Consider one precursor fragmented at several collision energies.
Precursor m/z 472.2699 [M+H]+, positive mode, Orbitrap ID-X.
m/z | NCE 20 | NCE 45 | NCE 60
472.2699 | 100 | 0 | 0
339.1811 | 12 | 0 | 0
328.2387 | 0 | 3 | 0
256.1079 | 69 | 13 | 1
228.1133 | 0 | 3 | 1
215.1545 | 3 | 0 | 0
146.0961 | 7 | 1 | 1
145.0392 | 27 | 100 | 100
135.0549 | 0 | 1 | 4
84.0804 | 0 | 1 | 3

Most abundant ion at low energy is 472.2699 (C28H34N5O2+); at high energy it is 145.0392 (C8H5N2O+).
Fragments	339.1811 C19H23N4O2+, 256.1079 C14H14N3O2+, 145.0392 C8H5N2O+
Formula	C28H33N5O2
Smiles	CC1Cc2ccccc2N1C1CCN(C(=O)C2CCCN(C(=O)c3ccc4[nH]ncc4c3)C2)CC1
